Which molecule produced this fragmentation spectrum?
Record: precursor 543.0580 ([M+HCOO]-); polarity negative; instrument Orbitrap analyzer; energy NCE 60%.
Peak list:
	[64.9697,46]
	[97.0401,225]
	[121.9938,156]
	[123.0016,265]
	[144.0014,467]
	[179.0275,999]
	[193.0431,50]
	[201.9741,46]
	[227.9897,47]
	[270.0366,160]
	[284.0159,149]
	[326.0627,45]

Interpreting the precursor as [M+HCOO]- gives M = 543.0580 - 44.9982, i.e. 498.0598 Da.
293 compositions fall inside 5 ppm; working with C20H20ClFN4O4S2 (-0.1 ppm; RDBE 12).
Fragments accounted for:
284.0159 C12H11ClNO3S-, loss of C9H10FN3O3S
193.0431 C11H10ClO-, loss of C10H11FN4O5S2
97.0401 C4H5N2O-, loss of C17H16ClFN2O5S2
64.9697 HO2S-, loss of C21H20ClFN4O4S
Formula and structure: C20H20ClFN4O4S2; CCc1nc(-c2csc(S(=O)(=O)N3CCCC(C(=O)Nc4ccc(F)c(Cl)c4)C3)c2)no1
